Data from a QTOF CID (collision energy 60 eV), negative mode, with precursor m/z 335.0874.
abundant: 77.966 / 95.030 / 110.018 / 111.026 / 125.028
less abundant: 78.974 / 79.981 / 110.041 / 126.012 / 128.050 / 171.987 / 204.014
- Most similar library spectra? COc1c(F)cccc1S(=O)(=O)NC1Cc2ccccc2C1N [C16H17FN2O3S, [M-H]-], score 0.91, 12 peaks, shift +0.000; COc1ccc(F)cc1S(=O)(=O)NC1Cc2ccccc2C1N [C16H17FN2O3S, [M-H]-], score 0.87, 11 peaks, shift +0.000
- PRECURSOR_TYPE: [M-H]-
- Enter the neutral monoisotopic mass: 336.0944
- What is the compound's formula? C16H17FN2O3S
- Annotation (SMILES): c1c(F)ccc(S(=O)(=O)NC2Cc3ccccc3C2N)c1OC
